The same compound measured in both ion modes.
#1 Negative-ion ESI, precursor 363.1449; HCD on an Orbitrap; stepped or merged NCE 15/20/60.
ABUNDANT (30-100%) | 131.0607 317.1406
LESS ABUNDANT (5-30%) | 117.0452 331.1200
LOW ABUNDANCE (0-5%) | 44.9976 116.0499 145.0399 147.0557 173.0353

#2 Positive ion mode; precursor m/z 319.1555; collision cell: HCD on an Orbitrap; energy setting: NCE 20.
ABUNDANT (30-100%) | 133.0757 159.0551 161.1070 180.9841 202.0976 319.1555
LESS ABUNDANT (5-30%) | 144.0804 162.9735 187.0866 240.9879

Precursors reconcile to 318.1467 from 363.1449 as [M+HCOO]-, 318.1482 from 319.1555 as [M+H]+.
- Which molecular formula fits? C19H18N4O
- Product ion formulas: from the [M+HCOO]- precursor, 317.1406 C19H17N4O-, 131.0607 C8H7N2-, 116.0499 C8H6N-
- Report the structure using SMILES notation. c1cc2ccccc2n1CCNC(=O)Nc1c[nH]c2ccccc12
